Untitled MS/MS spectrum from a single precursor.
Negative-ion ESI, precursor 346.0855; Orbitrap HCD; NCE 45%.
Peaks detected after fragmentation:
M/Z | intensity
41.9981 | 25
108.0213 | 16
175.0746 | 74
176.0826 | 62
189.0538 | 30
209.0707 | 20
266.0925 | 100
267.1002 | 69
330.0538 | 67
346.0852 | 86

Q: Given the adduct [M-H]-, what is the neutral mass? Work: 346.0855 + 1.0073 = 347.0928 Da.
Candidates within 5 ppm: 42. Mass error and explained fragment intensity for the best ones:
C11H18ClN7O2S -1.0 ppm, 96%
C16H17N3O4S -3.5 ppm, 100%
C8H19ClFN7O3S -4.3 ppm, 100%
Coverage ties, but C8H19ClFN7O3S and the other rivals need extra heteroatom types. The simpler C16H17N3O4S is right (-3.5 ppm; RDBE 10).
Key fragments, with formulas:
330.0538 C15H12N3O4S-, loss of CH4
176.0826 C9H10N3O-, loss of C7H6O3S
175.0746 C9H9N3O-, loss of C7H7O3S
41.9981 CNO-, loss of C15H16N2O3S; cyanate
Fragmentation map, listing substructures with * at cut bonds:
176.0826 *Nc1ccc2c(c1)CN(C)C(=O)N2
175.0746 *Nc1ccc2c(c1)CN(C)C(=O)N2
Thus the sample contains PFI-1 (C16H17N3O4S), drawn as O=S(=O)(Nc1ccc2c(c1)CN(C)C(=O)N2)c1ccccc1OC.
Assigned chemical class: Diazanaphthalenes / Benzodiazines
